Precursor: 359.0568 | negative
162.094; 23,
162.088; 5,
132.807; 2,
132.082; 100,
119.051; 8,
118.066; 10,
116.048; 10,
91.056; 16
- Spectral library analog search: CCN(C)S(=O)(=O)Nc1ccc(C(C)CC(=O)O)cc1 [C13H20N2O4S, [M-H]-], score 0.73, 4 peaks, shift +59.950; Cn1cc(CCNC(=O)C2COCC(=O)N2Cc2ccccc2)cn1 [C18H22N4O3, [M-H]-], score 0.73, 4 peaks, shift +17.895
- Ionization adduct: [M+HCOO]-
- Theoretical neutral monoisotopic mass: 314.0589
- What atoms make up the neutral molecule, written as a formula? C14H16Cl2N2O2
- Give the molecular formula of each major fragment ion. 162.094 C10H12NO-; 132.082 C9H10N-; 91.056 C7H7-
- Which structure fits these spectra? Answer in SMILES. O=C(NCC=C(Cl)Cl)N1CCOC(c2ccccc2)C1
- Instrument: Bruker timsTOF Pro 2
- Collision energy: 40 eV
- CCS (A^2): 195.5
